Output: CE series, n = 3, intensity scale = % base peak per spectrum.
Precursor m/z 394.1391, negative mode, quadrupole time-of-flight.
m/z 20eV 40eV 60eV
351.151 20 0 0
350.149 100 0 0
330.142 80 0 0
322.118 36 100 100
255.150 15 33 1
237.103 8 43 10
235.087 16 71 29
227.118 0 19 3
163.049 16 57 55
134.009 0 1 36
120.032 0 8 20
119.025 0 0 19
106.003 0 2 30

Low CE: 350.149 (C18H19F3N3O-) most intense. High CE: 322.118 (C16H15F3N3O-) most intense.
Q: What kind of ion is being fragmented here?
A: [M-H]-
Q: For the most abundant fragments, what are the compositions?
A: 350.149 C18H19F3N3O-; 330.142 C18H18F2N3O-; 322.118 C16H15F3N3O-; 163.049 C6H6F3N2-; 134.009 C4HF3N2-; 120.032 C6H4N2O-; 119.025 C6H3N2O-
Q: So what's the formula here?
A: C19H20F3N3O3
Q: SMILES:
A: CCn1ncc(C(=O)N2CCC(C(=O)O)(c3ccccc3)CC2)c1C(F)(F)F
